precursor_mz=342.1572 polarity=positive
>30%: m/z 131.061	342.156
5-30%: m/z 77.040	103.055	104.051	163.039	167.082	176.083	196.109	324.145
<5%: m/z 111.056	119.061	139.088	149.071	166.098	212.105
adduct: [M+H]+
neutral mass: 341.1488
candidate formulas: C11H25Cl2N7O (+0.5 ppm), C17H19N5O3 (+3.3 ppm), C12H25FN3O5P (-4.9 ppm), C12H20ClN9O (+5.8 ppm), C12H25F2N5S2 (-5.9 ppm); 43 CHNOPSFCl formulas within 10 ppm
formula: C17H19N5O3
precursor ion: C17H20N5O3+
fragments: 167.082 C8H11N2O2+, 131.061 C8H7N2+, 77.040 C6H5+
diagnostic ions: 77.040 = phenyl
smiles: Cn1cc(OC2COCC2NC(=O)Cn2ncc3ccccc32)cn1
instrument: Bruker timsTOF Pro 2
collision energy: stepped 20/40/60 eV
ccs: 174.8
